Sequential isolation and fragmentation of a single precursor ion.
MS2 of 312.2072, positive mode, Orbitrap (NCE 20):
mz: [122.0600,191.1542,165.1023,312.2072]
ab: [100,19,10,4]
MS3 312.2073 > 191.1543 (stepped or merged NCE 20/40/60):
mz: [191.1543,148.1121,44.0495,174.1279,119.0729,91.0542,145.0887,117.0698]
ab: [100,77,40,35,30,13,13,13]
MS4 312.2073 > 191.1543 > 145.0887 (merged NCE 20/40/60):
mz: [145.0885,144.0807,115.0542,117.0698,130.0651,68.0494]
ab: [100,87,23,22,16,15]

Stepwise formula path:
C19H26N3O+ -(C7H7NO)-> C12H19N2+ -(C2H8N)-> C10H11N+
Question: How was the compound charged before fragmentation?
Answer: [M+H]+
Question: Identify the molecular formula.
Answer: C19H25N3O
Question: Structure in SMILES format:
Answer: CCc1ccc(C2CN(C(=O)c3cc(C)[nH]c3C)CCN2)cc1
